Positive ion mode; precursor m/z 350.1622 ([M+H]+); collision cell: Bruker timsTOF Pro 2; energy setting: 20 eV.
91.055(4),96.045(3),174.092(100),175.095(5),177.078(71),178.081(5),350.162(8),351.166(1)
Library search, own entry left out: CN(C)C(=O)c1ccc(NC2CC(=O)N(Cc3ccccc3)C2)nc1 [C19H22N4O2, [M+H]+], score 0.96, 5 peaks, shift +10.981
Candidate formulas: C13H24ClF4N3O (+1.5 ppm), C19H19N5O2 (+3.0 ppm), C10H22F3N5O5 (-6.8 ppm); 53 CHNOPSFCl formulas within 10 ppm
Give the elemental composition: C19H19N5O2
Notable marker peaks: 91.055 = benzyl/tropylium
Identify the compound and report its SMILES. C1C(Nc2ncccc2-c2nc(C)no2)CC(=O)N1Cc1ccccc1
Which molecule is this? 1-benzyl-4-{[3-(3-methyl-1,2,4-oxadiazol-5-yl)pyridin-2-yl]amino}pyrrolidin-2-one
